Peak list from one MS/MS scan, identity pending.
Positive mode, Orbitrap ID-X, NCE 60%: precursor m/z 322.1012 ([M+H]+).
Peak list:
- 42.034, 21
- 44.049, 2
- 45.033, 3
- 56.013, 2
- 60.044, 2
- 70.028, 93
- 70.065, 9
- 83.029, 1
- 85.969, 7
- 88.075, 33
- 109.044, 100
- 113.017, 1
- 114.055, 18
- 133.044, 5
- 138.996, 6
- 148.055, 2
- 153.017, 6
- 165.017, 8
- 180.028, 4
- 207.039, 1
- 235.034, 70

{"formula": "C15H16FN3O2S", "smiles": "s1c(Cc2cccc(F)c2)cnc1NC(=O)N1CCOCC1"}
